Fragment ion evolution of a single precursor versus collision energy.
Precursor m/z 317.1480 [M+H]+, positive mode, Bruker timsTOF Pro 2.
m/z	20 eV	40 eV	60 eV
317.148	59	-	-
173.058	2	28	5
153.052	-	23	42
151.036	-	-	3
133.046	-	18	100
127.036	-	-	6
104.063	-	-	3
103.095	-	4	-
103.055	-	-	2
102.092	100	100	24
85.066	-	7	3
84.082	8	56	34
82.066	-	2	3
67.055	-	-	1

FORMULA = C15H19F3N2O2
SMILES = CC(NC(=O)N1CCCC1CO)c1ccc(C(F)(F)F)cc1
